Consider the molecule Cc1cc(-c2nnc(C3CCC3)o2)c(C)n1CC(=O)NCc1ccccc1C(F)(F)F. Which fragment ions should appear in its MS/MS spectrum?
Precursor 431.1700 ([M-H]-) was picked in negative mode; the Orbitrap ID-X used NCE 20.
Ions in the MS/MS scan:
200.0321:15 216.1134:13 230.1290:7 431.1703:100
